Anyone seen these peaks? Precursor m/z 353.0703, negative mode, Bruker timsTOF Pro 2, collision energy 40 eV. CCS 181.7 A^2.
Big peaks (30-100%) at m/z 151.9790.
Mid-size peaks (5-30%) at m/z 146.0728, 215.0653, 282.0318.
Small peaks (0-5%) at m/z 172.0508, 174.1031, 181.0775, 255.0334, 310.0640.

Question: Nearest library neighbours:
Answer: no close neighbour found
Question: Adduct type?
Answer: [M-H]-
Question: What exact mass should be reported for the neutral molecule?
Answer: 354.0762
Question: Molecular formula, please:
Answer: C15H13F3N4OS
Question: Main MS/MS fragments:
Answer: 174.1031 C10H12N3-, 151.9790 C4HF3NS-, 146.0728 C8H8N3-
Question: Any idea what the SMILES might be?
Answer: CCn1c(NC(=O)c2csc(C(F)(F)F)n2)nc2cc(C)ccc21
